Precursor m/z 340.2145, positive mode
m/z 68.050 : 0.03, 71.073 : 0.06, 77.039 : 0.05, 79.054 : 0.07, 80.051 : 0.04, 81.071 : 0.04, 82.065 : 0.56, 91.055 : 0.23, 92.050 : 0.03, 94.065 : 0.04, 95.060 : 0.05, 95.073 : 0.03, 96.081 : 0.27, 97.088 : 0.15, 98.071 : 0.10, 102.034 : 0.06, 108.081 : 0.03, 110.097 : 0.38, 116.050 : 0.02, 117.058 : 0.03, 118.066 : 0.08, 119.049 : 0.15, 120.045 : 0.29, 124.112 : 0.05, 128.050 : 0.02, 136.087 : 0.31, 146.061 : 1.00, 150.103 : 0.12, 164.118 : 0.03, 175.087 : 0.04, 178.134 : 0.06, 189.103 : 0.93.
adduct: [M+H]+
candidate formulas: C16H26FN5O2 (+0.5 ppm), C19H25N5O (+3.9 ppm), C16H29N5OS (-6.1 ppm); 20 CHNOPSFCl formulas within 10 ppm
formula: C19H25N5O
groups: tertiary amine, nitrile, benzene ring, piperidine
smiles: Cc1nc(C)n(CC2CCCN(CCOc3ccccc3C#N)C2)n1
instrument: Bruker timsTOF Pro 2
collision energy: 60 eV
